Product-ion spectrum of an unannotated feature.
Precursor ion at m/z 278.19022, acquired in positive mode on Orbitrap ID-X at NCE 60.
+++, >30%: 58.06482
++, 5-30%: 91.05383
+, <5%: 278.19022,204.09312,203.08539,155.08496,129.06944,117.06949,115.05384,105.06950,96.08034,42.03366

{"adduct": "[M]+", "fragments": "129.06944 C10H9+; 58.06482 C3H8N+", "diagnostic_ions": "58.06482 = dimethyliminium", "formula": "C20H24N+", "smiles": "C[N+]1(C)CCC(=C(c2ccccc2)c2ccccc2)CC1", "name": "Diphemanil"}
